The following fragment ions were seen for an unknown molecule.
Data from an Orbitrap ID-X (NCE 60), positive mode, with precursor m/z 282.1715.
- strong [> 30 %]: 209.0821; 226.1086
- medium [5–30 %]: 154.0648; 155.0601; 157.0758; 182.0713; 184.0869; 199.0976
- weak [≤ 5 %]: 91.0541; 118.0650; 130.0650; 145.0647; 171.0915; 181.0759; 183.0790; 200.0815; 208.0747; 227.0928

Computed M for [M+H]+: 282.1715 - 1.0073 = 281.1642
Candidates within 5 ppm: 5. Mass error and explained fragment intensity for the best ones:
C16H19N5 +0.6 ppm, 98%
C12H24FNO5 +1.3 ppm, 68%
C13H28FNS2 -1.8 ppm, 44%
C8H23N7O2S +3.0 ppm, 8%
C13H20FN5O -3.4 ppm, 4%
Assigned: C16H19N5; ppm error +0.6; rings + double bonds 10.
Going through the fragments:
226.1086 C12H12N5+, loss of butene (C4H8)
209.0821 C12H9N4+, loss of C4H11N
Cleaved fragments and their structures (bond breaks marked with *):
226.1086 *n1nc(-c2ccc(C)cc2)c2c(N)ncnc21
209.0821 *c1ncnc2c1c(-c1ccc(C)cc1)nn2*
Assigned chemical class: Pyrazoles
So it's Cc1ccc(-c2nn(C(C)(C)C)c3ncnc(N)c23)cc1, which fits C16H19N5.
